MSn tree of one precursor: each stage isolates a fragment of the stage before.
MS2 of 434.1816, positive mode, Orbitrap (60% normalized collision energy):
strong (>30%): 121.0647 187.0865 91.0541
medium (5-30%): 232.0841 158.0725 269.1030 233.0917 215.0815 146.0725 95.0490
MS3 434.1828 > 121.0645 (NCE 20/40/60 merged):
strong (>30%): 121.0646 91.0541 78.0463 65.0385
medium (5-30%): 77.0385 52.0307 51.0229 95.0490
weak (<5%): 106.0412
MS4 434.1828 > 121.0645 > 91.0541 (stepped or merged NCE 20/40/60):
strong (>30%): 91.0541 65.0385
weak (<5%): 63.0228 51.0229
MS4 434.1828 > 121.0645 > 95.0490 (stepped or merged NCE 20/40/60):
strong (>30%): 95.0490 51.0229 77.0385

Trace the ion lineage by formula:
C23H24N5O4+ -(C15H15N5O3)-> C8H9O+ -(CH2O)-> C7H7+
C23H24N5O4+ -(C15H15N5O3)-> C8H9O+ -(C2H2)-> C6H7O+
1. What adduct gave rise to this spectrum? [M+H]+
2. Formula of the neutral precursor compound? C23H23N5O4
3. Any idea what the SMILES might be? CCOc1ccc(-c2cc3c(=O)n(CC(=O)NCc4cccc(OC)c4)ncn3n2)cc1
